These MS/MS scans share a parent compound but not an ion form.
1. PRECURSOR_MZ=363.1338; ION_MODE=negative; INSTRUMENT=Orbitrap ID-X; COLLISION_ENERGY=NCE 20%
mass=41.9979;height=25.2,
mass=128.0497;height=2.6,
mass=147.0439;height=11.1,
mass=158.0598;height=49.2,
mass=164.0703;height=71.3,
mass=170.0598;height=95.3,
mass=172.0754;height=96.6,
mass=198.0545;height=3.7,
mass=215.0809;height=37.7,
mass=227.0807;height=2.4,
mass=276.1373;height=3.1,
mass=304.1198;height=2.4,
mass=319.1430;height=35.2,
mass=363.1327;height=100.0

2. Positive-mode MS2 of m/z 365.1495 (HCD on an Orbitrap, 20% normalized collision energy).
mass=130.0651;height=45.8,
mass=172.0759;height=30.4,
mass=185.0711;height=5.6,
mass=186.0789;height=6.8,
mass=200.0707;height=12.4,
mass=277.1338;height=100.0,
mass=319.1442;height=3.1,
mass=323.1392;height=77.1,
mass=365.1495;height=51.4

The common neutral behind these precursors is 364.1411 from 363.1338 as [M-H]-; 364.1422 from 365.1495 as [M+H]+.
Formula: C21H20N2O4
Fragments: from the [M-H]- precursor, 215.0809 C12H11N2O2-, 172.0754 C11H10NO-, 170.0598 C11H8NO-, 164.0703 C9H10NO2-, 158.0598 C10H8NO-
Class: Organic acids and derivatives > Carboxylic acids and derivatives > Amino acids, peptides, and analogues
Name: EiM08-11072
Smiles: CC(=O)c1cn(CC(=O)NC(Cc2ccccc2)C(=O)O)c2ccccc12
